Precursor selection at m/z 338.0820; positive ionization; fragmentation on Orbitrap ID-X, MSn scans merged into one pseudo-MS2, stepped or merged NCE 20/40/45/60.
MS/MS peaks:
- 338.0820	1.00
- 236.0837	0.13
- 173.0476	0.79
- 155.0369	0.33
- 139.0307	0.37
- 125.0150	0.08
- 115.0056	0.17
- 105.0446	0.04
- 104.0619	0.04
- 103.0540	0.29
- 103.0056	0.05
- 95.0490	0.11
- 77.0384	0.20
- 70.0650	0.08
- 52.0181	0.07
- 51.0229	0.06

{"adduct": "[M+H]+", "formula": "C16H17Cl2N3O", "name": "1-{3-[(4-chloro-1H-pyrazol-1-yl)methyl]azetidin-1-yl}-3-(3-chlorophenyl)propan-1-one", "smiles": "O=C(CCc1cccc(Cl)c1)N1CC(Cn2cc(Cl)cn2)C1"}
